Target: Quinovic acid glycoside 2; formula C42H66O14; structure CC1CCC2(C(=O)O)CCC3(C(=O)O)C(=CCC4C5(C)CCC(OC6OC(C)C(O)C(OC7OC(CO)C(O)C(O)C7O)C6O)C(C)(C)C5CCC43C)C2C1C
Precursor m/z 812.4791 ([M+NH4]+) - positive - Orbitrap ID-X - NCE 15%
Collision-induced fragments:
tall (30-100%): 423.327 / 469.332 / 487.342. medium (5-30%): 75.044 / 85.028 / 111.044 / 129.054 / 145.049 / 147.065 / 163.060 / 237.076 / 255.087 / 273.097 / 309.118 / 326.145 / 441.337.
